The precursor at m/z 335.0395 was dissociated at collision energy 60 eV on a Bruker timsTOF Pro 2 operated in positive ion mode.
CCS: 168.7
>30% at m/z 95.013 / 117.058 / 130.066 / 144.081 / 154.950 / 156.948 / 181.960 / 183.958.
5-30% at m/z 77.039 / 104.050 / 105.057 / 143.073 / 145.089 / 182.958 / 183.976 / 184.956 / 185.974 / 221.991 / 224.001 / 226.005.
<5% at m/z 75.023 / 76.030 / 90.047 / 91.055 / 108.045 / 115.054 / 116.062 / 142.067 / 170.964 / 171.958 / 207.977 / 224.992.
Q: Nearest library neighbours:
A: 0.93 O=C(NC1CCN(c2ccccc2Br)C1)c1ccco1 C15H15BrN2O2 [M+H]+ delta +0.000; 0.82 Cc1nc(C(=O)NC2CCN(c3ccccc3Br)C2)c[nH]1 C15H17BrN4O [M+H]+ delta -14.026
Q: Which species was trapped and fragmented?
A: [M+H]+
Q: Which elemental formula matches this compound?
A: C15H15BrN2O2
Q: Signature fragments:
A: 77.039 = phenyl
Q: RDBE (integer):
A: 9
Q: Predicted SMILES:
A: O=C(NC1CCN(c2ccc(Br)cc2)C1)c1ccco1
